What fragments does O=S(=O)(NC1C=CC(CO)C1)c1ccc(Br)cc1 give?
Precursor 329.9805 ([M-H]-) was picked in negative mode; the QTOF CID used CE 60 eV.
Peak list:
low abundance at m/z 63.963 [O2S-], 77.966 [NO2S-], 78.972 [HNO2S-], 154.949 [C6H4Br-].
less abundant at m/z 79.981 [H2NO2S-], 233.920, 233.925 [C6H5BrNO2S-].
abundant at m/z 78.920 [Br-].
